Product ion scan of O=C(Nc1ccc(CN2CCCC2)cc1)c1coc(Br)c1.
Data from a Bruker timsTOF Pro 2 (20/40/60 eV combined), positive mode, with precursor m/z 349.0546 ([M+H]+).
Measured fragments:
**s (above 30% of base peak)** 172.924 [C5H2BrO2+], 277.981 [C12H9BrNO2+]
**m (5-30%)** 107.050, 116.934 [C3H2Br+], 72.081 [C4H10N+], 144.929 [C4H2BrO+]
**w (below 5%)** 349.056 [C16H18BrN2O2+]
